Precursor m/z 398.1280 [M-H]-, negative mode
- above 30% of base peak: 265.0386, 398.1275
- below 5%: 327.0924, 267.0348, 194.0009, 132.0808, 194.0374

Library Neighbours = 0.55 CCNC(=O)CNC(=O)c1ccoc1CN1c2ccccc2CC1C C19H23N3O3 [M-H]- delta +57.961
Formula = C21H22ClN3O3
Fragments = 327.0924 C18H16ClN2O2-, 265.0386 C12H10ClN2O3-
Smiles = NC(=O)CCC(NC(=O)c1ccc(Cl)cc1)C(=O)Nc1ccc2c(c1)CCC2
Name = 2-[(4-chlorophenyl)formamido]-N-(2,3-dihydro-1H-inden-5-yl)pentanediamide
Instrument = Bruker timsTOF Pro 2
Collision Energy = 20 eV
Ccs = 205.9
